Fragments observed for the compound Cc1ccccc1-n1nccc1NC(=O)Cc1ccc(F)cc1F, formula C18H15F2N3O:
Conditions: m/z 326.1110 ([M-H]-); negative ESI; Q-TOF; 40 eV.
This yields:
strong (>30%): 127.037 306.106
medium (5-30%): 150.036 149.028 251.099 107.030 130.067 239.099 261.084 288.095 200.039
weak (<5%): 134.041
CCS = 172.1
